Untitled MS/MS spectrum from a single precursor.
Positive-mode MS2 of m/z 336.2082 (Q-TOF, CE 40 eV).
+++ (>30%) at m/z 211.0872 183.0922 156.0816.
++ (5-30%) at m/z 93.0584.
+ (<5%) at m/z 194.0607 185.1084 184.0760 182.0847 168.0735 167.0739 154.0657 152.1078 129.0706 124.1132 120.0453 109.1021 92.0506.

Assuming [M+H]+, subtracting the adduct gives 336.2082 - 1.0073 = 335.2009 Da for the neutral.
Taking C21H25N3O from the 17 candidates at 10 ppm (+3.5 ppm error, RDBE 11).
Observed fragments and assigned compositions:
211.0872 C13H11N2O+, loss of C8H15N
183.0922 C12H11N2+, loss of C9H15NO
156.0816 C11H10N+, loss of C10H16N2O
154.0657 C11H8N+, loss of C10H18N2O
120.0453 C7H6NO+, loss of C14H20N2
93.0584 C6H7N+, loss of C15H19N2O
92.0506 C6H6N+, loss of C15H20N2O
For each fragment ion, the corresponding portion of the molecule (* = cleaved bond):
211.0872 *C(=O)c1cccc(NCc2ccccn2)c1
183.0922 *c1cccc(NCc2ccccn2)c1
120.0453 *Nc1cccc(C(*)=O)c1
93.0584 *Cc1ccccn1
Correct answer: n1ccccc1CNc1cccc(C(=O)N2CCC3CCCCC32)c1 with formula C21H25N3O
